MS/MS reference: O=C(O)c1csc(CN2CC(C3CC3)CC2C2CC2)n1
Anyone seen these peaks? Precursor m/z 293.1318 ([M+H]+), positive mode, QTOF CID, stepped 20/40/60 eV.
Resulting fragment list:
77.0392 4
79.0548 7
80.0520 2
81.0705 7
91.0549 4
93.0704 4
122.0969 3
164.1439 100
293.1325 12
CCS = 169.4
